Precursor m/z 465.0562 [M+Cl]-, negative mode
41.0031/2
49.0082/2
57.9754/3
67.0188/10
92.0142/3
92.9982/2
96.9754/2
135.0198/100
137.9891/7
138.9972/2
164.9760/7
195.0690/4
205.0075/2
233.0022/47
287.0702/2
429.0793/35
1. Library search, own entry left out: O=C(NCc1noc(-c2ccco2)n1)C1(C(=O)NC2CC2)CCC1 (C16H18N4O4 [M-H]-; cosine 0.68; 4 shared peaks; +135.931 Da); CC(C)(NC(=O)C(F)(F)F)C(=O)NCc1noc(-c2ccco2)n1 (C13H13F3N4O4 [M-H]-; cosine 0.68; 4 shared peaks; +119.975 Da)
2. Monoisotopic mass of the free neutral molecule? 430.0866
3. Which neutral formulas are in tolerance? C20H19ClN4O3S (+0.4 ppm), C12H15ClN10O6 (+0.8 ppm), C10H23Cl2F2N6O4P (+1.0 ppm), C17H14N6O8 (-1.2 ppm), C23H17F3O3S (+4.1 ppm); 163 CHNOPSFCl formulas within 5 ppm
4. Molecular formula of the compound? C20H19ClN4O3S
5. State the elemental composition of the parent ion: C20H19Cl2N4O3S-
6. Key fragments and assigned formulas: 429.0793 C20H18ClN4O3S-, 233.0022 C10H5N2O3S-, 195.0690 C10H12ClN2-, 164.9760 C6HN2O2S-, 67.0188 C4H3O-
7. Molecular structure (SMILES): N(C(=O)c1ccco1)c1nc(CC(=O)N2CCN(c3cccc(Cl)c3)CC2)cs1
8. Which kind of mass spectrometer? Orbitrap ID-X, MSn scans merged into one pseudo-MS2
9. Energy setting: NCE 15/20/40/60 merged
